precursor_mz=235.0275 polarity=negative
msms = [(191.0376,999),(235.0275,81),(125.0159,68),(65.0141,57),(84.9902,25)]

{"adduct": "[M-H]-", "candidate_formulas": "C8H13Cl2F3 (+0.6 ppm), C11H9ClN2O2 (-2.0 ppm), C9H13FO2S2 (+2.9 ppm); 11 CHNOPSFCl formulas within 5 ppm", "formula": "C11H9ClN2O2", "rdbe": "8", "smiles": "O=C(O)c1cnn(Cc2ccc(Cl)cc2)c1", "instrument": "Orbitrap ID-X", "collision_energy": "NCE 20%"}
